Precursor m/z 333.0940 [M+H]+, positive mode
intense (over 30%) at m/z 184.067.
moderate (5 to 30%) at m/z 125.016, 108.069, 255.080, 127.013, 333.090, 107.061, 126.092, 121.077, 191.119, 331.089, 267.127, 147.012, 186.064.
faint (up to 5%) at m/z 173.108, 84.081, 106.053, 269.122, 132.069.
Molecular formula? C13H20N2O4S2. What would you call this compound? N-(2-{[dimethyl(oxo)-lambda6-sulfanylidene]amino}phenyl)-1-(oxolan-2-yl)methanesulfonamide. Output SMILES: CS(C)(=O)=Nc1ccccc1NS(=O)(=O)CC1CCCO1. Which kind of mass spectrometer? Bruker timsTOF Pro 2. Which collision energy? 20 eV. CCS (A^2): 169.0.
